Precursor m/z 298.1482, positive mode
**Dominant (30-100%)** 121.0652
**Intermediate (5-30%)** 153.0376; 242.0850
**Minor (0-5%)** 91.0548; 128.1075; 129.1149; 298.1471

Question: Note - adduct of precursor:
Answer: [M+H]+
Question: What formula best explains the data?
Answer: C15H23NO3S
Question: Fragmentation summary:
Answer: 242.0850 C11H16NO3S+; 153.0376 C8H9OS+; 121.0652 C8H9O+
Question: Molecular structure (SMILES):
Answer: COc1cccc(CS(=O)C(C)C(=O)NC(C)(C)C)c1
Question: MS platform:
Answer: Bruker timsTOF Pro 2
Question: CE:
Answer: 20 eV
